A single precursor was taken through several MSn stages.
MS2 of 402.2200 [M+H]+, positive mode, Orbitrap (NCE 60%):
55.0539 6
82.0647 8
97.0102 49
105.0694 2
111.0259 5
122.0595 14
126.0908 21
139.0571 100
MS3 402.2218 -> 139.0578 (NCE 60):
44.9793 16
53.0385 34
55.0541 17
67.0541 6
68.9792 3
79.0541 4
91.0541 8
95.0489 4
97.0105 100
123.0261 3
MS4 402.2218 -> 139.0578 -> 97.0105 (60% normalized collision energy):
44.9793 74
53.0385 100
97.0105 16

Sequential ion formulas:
C22H32N3O2S+ -(C14H21N3O2)-> C8H11S+ -(C3H6)-> C5H5S+
Chemical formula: C22H31N3O2S
What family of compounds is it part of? N-acylpiperidines
2D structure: Cc1cc(C)c(C(=O)N2CCC(CC(=O)NC(c3cccs3)C(C)C)CC2)[nH]1
Molecule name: 2-[1-(3,5-DIMETHYL-1H-PYRROLE-2-CARBONYL)PIPERIDIN-4-YL]-N-[2-METHYL-1-(THIOPHEN-2-YL)PROPYL]ACETAMIDE
